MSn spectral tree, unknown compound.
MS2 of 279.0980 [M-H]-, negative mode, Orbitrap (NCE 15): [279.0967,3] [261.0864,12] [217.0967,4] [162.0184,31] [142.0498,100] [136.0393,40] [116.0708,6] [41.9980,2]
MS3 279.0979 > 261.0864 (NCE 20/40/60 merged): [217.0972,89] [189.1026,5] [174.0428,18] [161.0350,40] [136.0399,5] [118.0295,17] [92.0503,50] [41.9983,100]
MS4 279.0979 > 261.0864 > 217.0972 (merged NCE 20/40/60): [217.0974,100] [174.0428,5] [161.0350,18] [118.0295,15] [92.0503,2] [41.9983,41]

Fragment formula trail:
C13H15N2O5- -(H2O)-> C13H13N2O4- -(CO2)-> C12H13N2O2-
Assigned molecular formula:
C13H16N2O5
What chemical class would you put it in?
Amino acids, peptides, and analogues
SMILES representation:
CC(C)C(NC(=O)Nc1ccccc1C(=O)O)C(=O)O
